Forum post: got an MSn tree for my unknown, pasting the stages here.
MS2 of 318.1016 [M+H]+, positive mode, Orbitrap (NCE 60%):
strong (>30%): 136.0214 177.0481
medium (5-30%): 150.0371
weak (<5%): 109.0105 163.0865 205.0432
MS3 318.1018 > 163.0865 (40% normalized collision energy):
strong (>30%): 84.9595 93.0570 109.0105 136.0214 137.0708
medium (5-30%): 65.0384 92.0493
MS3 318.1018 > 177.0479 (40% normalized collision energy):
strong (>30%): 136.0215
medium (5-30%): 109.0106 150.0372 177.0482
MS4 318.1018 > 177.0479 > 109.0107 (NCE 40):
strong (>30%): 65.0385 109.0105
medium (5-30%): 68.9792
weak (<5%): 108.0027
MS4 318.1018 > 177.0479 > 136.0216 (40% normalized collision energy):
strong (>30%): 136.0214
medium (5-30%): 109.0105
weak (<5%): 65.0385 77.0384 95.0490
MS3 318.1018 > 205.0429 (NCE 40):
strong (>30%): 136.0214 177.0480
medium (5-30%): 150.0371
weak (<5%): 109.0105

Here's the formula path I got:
C14H16N5O2S+ -(C5H7N3O2)-> C9H9N2S+ -(C2H3N)-> C7H6NS+
C14H16N5O2S+ -(C4H7N3O)-> C10H9N2OS+
Provide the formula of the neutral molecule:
C14H15N5O2S
Proposed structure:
Cc1noc(CNC(=O)CN(C)c2nc3ccccc3s2)n1
